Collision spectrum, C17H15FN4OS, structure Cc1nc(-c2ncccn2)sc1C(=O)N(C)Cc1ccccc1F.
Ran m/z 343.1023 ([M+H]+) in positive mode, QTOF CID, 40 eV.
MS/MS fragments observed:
"70.9957","7"
"83.0296","4"
"98.9902","7"
"106.0402","22"
"109.0452","100" <C7H6F+>
"123.0015","8" <C5H3N2S+>
"124.0091","5" <C5H4N2S+>
"136.0091","8" <C6H4N2S+>
"138.0716","3" <C8H9FN+>
"140.0882","2" <C8H11FN+>
"147.0611","4"
"153.0174","2"
"176.0282","67" <C8H6N3S+>
"177.0357","93"
"178.0438","52" <C8H8N3S+>
"204.0231","99" <C9H6N3OS+>
"206.0619","5"
"233.0499","8" <C10H9N4OS+>
"286.0821","13"
"343.1034","57" <C17H16FN4OS+>
CCS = 175.5
